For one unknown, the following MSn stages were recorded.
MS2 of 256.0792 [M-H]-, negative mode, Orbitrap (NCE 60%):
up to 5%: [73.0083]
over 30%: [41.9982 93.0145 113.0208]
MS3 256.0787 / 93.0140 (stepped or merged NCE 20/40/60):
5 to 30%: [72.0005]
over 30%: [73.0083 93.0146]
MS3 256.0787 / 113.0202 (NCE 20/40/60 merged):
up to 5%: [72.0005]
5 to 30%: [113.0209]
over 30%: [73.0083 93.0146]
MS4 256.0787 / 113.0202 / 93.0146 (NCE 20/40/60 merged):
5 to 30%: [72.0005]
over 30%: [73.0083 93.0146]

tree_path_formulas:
C12H12F2NO3-, minus C6H10FNO3 gives C6H2F-
C12H12F2NO3-, minus C6H9NO3 gives C6H3F2-, minus FH gives C6H2F-
1. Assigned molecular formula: C12H13F2NO3
2. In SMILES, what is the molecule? O=C(O)CCCCNC(=O)c1cc(F)ccc1F
